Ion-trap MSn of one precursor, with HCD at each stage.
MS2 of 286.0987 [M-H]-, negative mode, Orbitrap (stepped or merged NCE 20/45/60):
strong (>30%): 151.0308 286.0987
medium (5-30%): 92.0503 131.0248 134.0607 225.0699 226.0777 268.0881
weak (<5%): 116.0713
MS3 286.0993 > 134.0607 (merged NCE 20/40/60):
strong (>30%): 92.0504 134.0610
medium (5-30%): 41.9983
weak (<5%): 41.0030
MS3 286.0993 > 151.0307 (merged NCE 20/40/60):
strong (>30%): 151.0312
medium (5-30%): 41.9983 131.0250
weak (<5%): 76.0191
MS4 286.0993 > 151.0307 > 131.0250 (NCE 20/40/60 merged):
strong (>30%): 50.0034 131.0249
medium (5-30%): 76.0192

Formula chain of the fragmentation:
C15H13FN3O2- -(C7H5FN2O)-> C8H8NO-
Formula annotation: C15H14FN3O2. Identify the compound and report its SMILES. c1(NC(=O)c2ccc(NC(C)=O)cc2)ccc(F)cc1N.
